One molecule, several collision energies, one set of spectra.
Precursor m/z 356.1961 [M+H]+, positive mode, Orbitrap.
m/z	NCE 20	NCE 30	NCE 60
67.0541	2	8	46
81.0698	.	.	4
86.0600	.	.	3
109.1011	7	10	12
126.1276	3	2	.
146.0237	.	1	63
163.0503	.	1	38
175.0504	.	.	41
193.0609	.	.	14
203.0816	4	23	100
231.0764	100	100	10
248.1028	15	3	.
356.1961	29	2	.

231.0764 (C12H11N2O3+) rules the low-energy spectrum, and 203.0816 (C11H11N2O2+) rules the high-energy one.
fragments: 248.1028 C12H14N3O3+; 231.0764 C12H11N2O3+; 203.0816 C11H11N2O2+; 175.0504 C9H7N2O2+; 163.0503 C8H7N2O2+; 146.0237 C8H4NO2+; 109.1011 C8H13+; 67.0541 C5H7+
formula: C20H25N3O3
smiles: O=C(CCCn1c(=O)[nH]c2ccccc2c1=O)NCCC1=CCCCC1
